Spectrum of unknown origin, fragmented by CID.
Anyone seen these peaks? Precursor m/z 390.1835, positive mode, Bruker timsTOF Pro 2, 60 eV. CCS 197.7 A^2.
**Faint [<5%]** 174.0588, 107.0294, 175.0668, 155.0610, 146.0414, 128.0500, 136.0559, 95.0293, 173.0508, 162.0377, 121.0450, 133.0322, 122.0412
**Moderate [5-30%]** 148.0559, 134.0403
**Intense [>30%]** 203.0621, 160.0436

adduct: [M+H]+
neutral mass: 389.1751
precursor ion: C20H25FN3O4+
fragments: 203.0621 C11H8FN2O+, 160.0436 C9H5FN2+
formula: C20H24FN3O4
rdbe: 10
groups: ester, amide, benzene ring, pyrazole, aryl fluoride
smiles: CCOC(=O)C(NC(=O)c1cc(C)n(-c2cccc(F)c2)n1)C1CCOCC1
name: ethyl 2-{[1-(3-fluorophenyl)-5-methyl-1H-pyrazol-3-yl]formamido}-2-(oxan-4-yl)acetate
